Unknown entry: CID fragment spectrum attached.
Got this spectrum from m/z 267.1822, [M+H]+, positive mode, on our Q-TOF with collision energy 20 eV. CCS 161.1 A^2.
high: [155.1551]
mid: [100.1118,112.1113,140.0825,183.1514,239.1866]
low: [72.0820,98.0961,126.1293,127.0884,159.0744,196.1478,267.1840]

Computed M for [M+H]+: 267.1822 - 1.0073 = 266.1749
Candidates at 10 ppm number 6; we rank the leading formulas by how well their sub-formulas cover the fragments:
C13H22N4O2 +2.4 ppm, 99%
C10H23FN4O3 -1.9 ppm, 81%
C11H27N2O3P -3.8 ppm, 69%
C8H23ClN8 +5.6 ppm, 17%
C12H27ClN2O2 -4.4 ppm, 12%
C13H22N4O2 accounts for the largest share of fragment intensity and is selected (+2.4 ppm, RDBE 5).
Given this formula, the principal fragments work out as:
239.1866 C12H23N4O+, loss of carbon monoxide (CO)
183.1514 C10H19N2O+, loss of C3H4N2O
155.1551 C9H19N2+, loss of C4H4N2O2
140.0825 C6H10N3O+, loss of C7H13NO
112.1113 C7H14N+, loss of C6H9N3O2
100.1118 C6H14N+, loss of C7H9N3O2
Which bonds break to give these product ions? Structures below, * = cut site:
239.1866 *NCCCN(Cc1nnc(C)o1)C(*)CC(C)C
183.1514 *CN1CCCNC(=O)C1CC(C)C
140.0825 *CCN(*)Cc1nnc(C)o1
Note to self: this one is Cc1nnc(CN2CCCNC(=O)C2CC(C)C)o1, C13H22N4O2.
